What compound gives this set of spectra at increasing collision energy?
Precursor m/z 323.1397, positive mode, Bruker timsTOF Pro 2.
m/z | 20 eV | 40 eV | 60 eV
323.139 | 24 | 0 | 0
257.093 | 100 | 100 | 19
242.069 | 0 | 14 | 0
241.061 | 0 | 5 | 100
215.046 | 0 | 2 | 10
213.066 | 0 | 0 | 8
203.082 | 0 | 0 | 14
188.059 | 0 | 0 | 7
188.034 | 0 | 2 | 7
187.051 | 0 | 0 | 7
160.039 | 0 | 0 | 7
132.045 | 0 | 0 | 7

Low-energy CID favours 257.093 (C14H13N2O3+), whereas high-energy CID favours 241.061 (C13H9N2O3+).
1. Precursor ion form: [M+H-H2O]+
2. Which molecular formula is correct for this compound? C19H20N2O4
3. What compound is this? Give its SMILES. CC(C)c1nc2cc(NC(=O)C3C4C=CC(C4)C3C(=O)O)ccc2o1
